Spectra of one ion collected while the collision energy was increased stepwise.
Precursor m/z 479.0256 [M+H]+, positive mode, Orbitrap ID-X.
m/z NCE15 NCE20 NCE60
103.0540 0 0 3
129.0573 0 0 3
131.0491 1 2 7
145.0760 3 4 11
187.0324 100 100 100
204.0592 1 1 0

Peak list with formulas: 187.0324 C10H7N2S+, 145.0760 C9H9N2+. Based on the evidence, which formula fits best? C21H17Cl3N4OS. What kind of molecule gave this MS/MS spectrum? Phenylpropanoids and polyketides > Cinnamic acids and derivatives > Cinnamic acid amides. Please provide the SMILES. N(C(=S)NC(NC(=O)C=Cc1ccccc1)C(Cl)(Cl)Cl)c1cccc2cccnc12. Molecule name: salubrinal.
